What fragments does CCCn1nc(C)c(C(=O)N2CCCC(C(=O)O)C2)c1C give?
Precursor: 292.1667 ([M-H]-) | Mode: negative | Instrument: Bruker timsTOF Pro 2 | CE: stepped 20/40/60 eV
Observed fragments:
94.0539,5% 95.0620,8% 137.1087,57% 180.1144,4% 248.1771,100% 292.1674,88%
